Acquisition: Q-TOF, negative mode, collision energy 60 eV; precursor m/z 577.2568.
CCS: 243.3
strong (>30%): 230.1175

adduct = [2M-H]-
formula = C16H19NO4
smiles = Cc1cc(OCC(=O)O)ccc1NC(=O)CC1C=CCC1
